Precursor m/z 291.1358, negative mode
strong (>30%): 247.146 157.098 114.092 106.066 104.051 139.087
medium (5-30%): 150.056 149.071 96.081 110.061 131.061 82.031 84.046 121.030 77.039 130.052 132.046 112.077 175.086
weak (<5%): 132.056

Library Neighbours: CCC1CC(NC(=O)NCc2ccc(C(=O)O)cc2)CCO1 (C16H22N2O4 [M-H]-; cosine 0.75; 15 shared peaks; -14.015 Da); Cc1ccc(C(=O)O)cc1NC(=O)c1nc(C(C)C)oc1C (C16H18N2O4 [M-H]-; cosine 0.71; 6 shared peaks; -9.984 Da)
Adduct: [M-H]-
Neutral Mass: 292.1423
Candidate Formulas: C15H20N2O4 (+2.6 ppm), C18H19F3 (-2.8 ppm), C6H19F3N8S (+8.7 ppm); 24 CHNOPSFCl formulas within 10 ppm
Formula: C15H20N2O4
Fragments: 247.146 C14H19N2O2-; 157.098 C7H13N2O2-; 114.092 C6H12NO-
Smiles: O=C(NCc1ccc(C(=O)O)cc1)NC1CCCOCC1
Instrument: Bruker timsTOF Pro 2
Collision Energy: 40 eV
Ccs: 175.8
